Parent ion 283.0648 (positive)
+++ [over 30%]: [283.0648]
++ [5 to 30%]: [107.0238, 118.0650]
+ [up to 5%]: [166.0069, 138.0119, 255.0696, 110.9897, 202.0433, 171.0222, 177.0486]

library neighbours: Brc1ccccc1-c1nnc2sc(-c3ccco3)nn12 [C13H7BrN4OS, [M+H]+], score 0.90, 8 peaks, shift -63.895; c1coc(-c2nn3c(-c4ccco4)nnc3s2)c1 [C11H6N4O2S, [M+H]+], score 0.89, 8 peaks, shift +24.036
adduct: [M+H]+
formula: C14H10N4OS
groups: benzene ring; furan
smiles: Cc1ccc(-c2nnc3sc(-c4ccco4)nn23)cc1
instrument: Orbitrap ID-X
collision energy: 20% (normalized)
